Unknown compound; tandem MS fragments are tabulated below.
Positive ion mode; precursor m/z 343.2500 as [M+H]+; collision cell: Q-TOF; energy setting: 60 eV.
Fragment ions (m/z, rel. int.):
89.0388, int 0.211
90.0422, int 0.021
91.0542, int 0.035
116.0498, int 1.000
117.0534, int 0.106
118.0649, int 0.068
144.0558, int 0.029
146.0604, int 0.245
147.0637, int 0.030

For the [M+H]+ case the neutral comes to 343.2500 - 1.0073 = 342.2427 Da.
My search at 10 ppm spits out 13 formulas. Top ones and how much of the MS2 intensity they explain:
C17H31FN4O2 -1.1 ppm, 9%
C20H30N4O +2.2 ppm, 91%
C15H30F4N4 +6.0 ppm, 14%
C19H34O5 +6.1 ppm, 8%
C13H27FN10 +6.7 ppm, 32%
Of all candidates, C20H30N4O explains the product ions best (+2.2 ppm, RDBE 8).
Assign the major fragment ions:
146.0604 C9H8NO+, loss of C11H23N3
118.0649 C8H8N+, loss of C12H23N3O
116.0498 C8H6N+, loss of C12H25N3O
91.0542 C7H7+, loss of C13H24N4O; benzyl/tropylium
89.0388 C7H5+, loss of C13H26N4O
Which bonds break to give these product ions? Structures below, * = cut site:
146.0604 *Cc1cc(C#N)ccc1OC
118.0649 *Cc1cc(C#N)ccc1*
116.0498 *Cc1cc(C#N)ccc1*
On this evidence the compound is 4-methoxy-3-{[3-(4-methylpiperazin-1-yl)azepan-1-yl]methyl}benzonitrile (C20H30N4O), SMILES COc1ccc(C#N)cc1CN1CCCCC(N2CCN(C)CC2)C1.
